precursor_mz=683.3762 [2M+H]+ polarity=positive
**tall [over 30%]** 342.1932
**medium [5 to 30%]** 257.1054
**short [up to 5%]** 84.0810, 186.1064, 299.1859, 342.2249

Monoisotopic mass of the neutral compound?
341.1852
State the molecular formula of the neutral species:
C18H23N5O2
Functional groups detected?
tertiary amine; urea; benzene ring; piperidine
SMILES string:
NC(=O)NC1(c2nc(-c3cccc(CN4CCCCC4)c3)no2)CC1
What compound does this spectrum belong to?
[1-(3-{3-[(piperidin-1-yl)methyl]phenyl}-1,2,4-oxadiazol-5-yl)cyclopropyl]urea
Instrument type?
Bruker timsTOF Pro 2
Collision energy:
stepped 20/40/60 eV
CCS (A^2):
247.9
